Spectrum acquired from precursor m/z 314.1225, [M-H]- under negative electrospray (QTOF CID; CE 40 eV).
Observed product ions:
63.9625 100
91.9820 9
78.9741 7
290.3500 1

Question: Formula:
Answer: C18H21NO2S
Question: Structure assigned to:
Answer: N-[(1-benzylcyclopropyl)methyl]-1-phenylmethanesulfonamide
Question: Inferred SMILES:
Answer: O=S(=O)(Cc1ccccc1)NCC1(Cc2ccccc2)CC1
